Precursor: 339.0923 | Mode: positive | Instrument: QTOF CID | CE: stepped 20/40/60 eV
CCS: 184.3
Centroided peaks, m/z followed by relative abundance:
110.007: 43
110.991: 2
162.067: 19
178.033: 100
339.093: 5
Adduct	[M+H]+
Formula	C17H14N4O2S
Smiles	Cc1oc(-c2cccs2)nc1COc1ccccc1-c1nnc[nH]1
